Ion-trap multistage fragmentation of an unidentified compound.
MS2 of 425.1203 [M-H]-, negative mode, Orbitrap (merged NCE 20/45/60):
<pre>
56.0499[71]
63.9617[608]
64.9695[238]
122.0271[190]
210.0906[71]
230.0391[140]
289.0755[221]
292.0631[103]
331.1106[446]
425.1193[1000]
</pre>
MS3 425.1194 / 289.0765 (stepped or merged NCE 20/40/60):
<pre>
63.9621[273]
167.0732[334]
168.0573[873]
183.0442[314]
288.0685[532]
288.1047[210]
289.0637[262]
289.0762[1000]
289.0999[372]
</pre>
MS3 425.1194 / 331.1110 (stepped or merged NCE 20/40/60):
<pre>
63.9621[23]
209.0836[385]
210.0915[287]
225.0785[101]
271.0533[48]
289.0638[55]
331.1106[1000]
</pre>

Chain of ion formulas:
C19H25N2O5S2-, minus C4H10NO2S gives C15H15NO3S-
formula: C19H26N2O5S2
smiles: c1(S(=O)(=O)NC(C)C)cc(OC)ccc1-c1ccc(S(=O)(=O)NC(C)C)cc1
name: N~2~,N~4~'-diisopropyl-4-methoxy[1,1'-biphenyl]-2,4'-disulfonamide
